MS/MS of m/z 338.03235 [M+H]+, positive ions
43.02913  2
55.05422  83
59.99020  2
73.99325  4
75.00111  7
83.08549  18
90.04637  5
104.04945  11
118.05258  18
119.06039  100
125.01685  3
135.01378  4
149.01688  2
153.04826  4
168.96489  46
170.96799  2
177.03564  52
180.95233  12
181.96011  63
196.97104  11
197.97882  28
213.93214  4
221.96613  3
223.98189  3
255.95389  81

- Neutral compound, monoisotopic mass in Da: 337.0248
- Identify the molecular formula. C14H16BrN3S
- Assign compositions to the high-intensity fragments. 255.95389 C8H7BrN3S+; 177.03564 C8H7N3S+; 153.04826 C7H9N2S+; 83.08549 C6H11+; 55.05422 C4H7+
- Connectivity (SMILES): S=c1[nH]nc(-c2ccccc2Br)n1C1CCCCC1
- Which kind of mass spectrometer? Orbitrap ID-X
- CE: NCE 60
